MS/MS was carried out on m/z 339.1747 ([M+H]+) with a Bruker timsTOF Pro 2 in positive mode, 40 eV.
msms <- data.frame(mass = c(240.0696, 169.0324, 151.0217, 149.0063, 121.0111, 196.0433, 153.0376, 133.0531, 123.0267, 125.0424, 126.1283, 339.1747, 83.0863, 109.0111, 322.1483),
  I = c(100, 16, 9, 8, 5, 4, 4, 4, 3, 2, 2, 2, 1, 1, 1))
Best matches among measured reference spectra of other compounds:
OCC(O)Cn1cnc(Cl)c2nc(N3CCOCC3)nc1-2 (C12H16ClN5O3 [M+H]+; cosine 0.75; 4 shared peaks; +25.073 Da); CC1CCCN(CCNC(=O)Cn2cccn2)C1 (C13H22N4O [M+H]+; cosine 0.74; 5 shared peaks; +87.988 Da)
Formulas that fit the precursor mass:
C13H25F2N4O2P (-2.6 ppm), C17H26N2O3S (+3.0 ppm), C13H26N2O8 (-4.4 ppm), C20H22F4 (+4.9 ppm), C16H25F3O4 (-9.1 ppm); 42 CHNOPSFCl formulas within 10 ppm
Proposed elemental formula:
C17H26N2O3S
In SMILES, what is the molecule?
CC1(C)CCCN1CCNC(=O)Cc1ccccc1S(C)(=O)=O
